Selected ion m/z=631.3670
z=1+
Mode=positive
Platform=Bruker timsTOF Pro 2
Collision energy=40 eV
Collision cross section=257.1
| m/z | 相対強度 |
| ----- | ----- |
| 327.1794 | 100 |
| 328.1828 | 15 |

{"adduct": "[2M+Na]+", "formula": "C16H24N4O2"}
